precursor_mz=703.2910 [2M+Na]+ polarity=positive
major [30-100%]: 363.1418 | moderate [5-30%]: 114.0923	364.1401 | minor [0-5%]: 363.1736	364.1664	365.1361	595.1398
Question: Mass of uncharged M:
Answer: 340.1511
Question: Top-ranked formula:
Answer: C16H19F3N4O
Question: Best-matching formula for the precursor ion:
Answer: C32H38F6N8NaO2+
Question: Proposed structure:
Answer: Cc1ccc(CNC(=O)c2cnn(CC(F)(F)F)c2)c(N(C)C)c1
Question: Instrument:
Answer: Bruker timsTOF Pro 2
Question: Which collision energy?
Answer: 40 eV
Question: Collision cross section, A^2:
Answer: 254.7
